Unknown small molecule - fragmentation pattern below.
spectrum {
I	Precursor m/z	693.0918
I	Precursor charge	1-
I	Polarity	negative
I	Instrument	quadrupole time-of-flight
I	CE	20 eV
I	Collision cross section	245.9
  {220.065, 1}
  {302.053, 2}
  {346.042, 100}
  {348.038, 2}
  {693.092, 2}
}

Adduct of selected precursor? [2M-H]-. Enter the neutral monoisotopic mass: 347.0497. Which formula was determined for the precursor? C26H33N2O12S4-. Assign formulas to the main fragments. 346.042 C13H16NO6S2-. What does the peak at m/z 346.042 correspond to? C13H16NO6S2-. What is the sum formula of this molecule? C13H17NO6S2. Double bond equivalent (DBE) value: 6. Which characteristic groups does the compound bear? carboxylic acid, sulfonamide, morpholine, thiophene. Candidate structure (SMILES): O=C(O)c1csc(S(=O)(=O)N2CCOC3(CCOCC3)C2)c1. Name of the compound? 5-{1,9-dioxa-4-azaspiro[5.5]undecane-4-sulfonyl}thiophene-3-carboxylic acid.
